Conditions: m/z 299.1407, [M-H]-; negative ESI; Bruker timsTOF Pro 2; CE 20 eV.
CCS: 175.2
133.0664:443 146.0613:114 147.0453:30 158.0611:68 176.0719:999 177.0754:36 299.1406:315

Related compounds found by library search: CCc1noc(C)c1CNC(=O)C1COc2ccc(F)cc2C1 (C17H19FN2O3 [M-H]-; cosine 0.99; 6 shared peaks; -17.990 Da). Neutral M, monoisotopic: 300.1474. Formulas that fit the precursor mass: C17H20N2O3 (+1.9 ppm), C15H22F2N2S (+2.7 ppm), C11H21N6O2P (+5.4 ppm), C12H26F2N2S2 (-8.6 ppm); 32 CHNOPSFCl formulas within 10 ppm. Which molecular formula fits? C17H20N2O3. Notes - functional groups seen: amide, benzene ring. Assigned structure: CCc1noc(C)c1CNC(=O)C1COc2ccccc2C1.
